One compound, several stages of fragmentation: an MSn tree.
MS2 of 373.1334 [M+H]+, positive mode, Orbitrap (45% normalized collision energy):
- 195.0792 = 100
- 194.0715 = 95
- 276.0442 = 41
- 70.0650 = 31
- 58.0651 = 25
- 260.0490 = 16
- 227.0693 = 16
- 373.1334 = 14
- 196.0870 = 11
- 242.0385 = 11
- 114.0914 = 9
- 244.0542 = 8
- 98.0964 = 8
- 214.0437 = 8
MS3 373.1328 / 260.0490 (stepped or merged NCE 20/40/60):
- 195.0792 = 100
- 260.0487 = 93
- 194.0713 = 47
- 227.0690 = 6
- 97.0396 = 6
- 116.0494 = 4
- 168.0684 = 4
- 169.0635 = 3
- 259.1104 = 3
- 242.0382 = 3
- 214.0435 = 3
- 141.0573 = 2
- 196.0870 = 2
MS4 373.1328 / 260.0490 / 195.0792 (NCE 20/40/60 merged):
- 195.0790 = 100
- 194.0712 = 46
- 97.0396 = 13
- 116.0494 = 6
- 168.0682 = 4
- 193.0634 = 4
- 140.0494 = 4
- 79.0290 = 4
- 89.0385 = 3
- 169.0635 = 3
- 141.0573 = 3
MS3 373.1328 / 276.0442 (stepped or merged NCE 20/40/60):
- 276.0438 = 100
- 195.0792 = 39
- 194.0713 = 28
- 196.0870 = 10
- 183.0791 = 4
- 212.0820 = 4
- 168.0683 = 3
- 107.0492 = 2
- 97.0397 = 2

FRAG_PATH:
C18H21N4O3S+, minus C6H11NO gives C12H10N3O2S+, minus HO2S gives C12H9N3+
1. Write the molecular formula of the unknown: C18H20N4O3S
2. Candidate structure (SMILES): CC1CN(S(=O)(=O)c2cccc(-c3cn4cccnc4n3)c2)CC(C)O1
